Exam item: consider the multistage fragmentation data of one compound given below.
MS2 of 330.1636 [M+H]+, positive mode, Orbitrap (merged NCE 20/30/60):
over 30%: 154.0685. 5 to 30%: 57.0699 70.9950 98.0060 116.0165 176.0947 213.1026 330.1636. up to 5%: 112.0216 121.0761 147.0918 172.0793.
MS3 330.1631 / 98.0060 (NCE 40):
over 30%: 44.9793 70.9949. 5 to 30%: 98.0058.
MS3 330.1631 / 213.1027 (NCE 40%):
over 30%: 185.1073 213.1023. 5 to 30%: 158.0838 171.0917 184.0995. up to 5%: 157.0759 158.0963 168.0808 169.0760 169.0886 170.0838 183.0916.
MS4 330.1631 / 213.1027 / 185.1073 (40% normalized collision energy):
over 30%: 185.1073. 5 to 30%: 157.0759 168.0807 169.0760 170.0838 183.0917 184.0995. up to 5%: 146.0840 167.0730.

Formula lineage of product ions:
C18H24N3OS+, minus C14H20N2O gives C4H4NS+
1. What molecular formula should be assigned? C18H23N3OS
2. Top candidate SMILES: CC(C)(C)c1nc(CNc2ccc3c(c2)CCCC(=O)N3)cs1
